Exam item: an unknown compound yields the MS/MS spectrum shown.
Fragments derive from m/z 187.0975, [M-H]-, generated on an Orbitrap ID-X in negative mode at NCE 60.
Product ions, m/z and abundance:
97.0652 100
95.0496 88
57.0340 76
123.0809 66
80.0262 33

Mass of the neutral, [M-H]- basis: 187.0975 + 1.0073 = 188.1048 Da
Searching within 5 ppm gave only C9H16O4 (-0.4 ppm, RDBE 2), so the assignment is unambiguous.
Top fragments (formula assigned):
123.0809 C8H11O-, loss of CH4O3
97.0652 C6H9O-, loss of C3H6O3
95.0496 C6H7O-, loss of C3H8O3
57.0340 C3H5O-, loss of C6H10O3
Conclusion: azelaic acid, C9H16O4, O=C(O)CCCCCCCC(=O)O.
Biosynthetic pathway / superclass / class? Fatty acids > Fatty Acids and Conjugates
Organisms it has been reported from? Homo sapiens, Fritillaria monantha, Fritillaria hupehensis
